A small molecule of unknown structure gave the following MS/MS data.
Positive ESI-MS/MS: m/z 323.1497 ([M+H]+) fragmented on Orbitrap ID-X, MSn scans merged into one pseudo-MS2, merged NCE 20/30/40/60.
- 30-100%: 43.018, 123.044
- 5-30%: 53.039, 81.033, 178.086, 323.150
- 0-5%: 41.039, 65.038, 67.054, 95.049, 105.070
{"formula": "C18H18N4O2", "smiles": "Cc1cc(C(=O)N2CC(n3cc(-c4ccccc4)nn3)C2)c(C)o1"}
